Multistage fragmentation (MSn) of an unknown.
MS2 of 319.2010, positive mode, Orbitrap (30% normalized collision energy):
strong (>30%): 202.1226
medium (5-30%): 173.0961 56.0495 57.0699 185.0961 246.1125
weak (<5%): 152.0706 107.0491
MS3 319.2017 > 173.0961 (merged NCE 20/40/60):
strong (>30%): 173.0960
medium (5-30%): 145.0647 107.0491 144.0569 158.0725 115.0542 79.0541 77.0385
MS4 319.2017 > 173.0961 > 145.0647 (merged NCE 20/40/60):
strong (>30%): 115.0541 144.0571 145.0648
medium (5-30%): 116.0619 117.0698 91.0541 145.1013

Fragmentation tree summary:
C18H27N2O3+ -(C6H14N2O2)-> C12H13O+ -(C2H4)-> C10H9O+
Question: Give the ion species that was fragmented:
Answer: [M+H]+
Question: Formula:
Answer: C18H26N2O3
Question: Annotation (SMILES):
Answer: CC(C)(C)OC(=O)N1CCC2(CC1)CC(N)c1ccccc1O2
